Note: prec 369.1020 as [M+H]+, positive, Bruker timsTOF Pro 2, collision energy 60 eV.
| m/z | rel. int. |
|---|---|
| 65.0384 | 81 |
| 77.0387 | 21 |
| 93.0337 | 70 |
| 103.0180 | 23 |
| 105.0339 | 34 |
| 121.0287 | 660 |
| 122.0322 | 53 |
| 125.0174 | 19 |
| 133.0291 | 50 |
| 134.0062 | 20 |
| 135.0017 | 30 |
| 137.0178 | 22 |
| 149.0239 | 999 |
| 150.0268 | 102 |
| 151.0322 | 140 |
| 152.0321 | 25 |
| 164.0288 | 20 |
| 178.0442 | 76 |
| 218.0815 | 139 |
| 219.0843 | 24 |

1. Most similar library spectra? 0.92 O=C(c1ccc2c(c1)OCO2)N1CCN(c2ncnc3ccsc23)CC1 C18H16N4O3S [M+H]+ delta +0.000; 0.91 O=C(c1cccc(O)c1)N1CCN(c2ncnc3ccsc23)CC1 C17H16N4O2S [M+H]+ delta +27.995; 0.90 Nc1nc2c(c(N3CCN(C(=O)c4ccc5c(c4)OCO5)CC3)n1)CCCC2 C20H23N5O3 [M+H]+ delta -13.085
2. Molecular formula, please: C18H16N4O3S
3. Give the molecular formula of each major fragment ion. 218.0815 C12H12NO3+, 178.0442 C8H8N3S+, 149.0239 C8H5O3+, 135.0017 C6H3N2S+, 133.0291 C8H5O2+, 121.0287 C7H5O2+, 105.0339 C7H5O+, 93.0337 C6H5O+
4. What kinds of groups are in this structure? carboxylic acid, amide, benzene ring, piperazine, thiophene, pyrimidine
5. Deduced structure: N1(C(=O)c2cccc(C(=O)O)c2)CCN(c2ncnc3sccc23)CC1
